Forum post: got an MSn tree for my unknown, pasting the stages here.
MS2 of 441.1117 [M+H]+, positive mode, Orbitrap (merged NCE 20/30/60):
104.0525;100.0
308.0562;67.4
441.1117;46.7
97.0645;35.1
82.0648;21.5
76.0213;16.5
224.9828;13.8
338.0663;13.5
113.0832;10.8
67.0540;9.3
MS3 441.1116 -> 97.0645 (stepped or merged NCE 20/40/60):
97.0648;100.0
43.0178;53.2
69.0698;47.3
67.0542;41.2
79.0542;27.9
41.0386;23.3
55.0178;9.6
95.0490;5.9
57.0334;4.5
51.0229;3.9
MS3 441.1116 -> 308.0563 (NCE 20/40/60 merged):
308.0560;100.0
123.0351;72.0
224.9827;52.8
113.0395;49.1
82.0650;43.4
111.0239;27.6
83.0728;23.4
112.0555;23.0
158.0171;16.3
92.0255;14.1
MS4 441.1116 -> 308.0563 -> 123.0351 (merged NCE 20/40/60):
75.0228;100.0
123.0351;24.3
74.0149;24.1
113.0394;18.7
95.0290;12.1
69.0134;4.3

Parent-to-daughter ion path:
C17H24F3N2O4S2+ -(C11H15F3N2O3S2)-> C6H9O+
C17H24F3N2O4S2+ -(C5H11NOS)-> C12H13F3NO3S+
Candidate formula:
C17H23F3N2O4S2
Propose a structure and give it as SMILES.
O=S(=O)(NCC1(N2CCSCC2)CCOCC1)c1ccccc1OC(F)(F)F
